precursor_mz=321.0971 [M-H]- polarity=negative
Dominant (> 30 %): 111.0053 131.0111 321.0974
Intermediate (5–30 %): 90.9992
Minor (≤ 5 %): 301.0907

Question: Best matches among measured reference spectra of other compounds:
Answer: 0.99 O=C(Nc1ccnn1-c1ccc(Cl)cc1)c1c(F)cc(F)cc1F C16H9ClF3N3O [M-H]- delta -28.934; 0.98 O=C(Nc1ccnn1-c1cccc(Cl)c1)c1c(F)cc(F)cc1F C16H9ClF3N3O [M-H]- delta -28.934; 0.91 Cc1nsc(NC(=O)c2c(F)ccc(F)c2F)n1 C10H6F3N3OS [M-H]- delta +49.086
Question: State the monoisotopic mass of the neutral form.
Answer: 322.1041
Question: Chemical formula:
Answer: C15H13F3N4O
Question: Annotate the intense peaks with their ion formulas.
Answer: 131.0111 C6H2F3-, 111.0053 C6HF2-, 90.9992 C6F-
Question: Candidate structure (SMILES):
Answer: O=C(Nc1cncnc1N1CCCC1)c1ccc(F)c(F)c1F
Question: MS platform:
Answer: Bruker timsTOF Pro 2
Question: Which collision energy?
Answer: stepped 20/40/60 eV
Question: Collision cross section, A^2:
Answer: 169.9
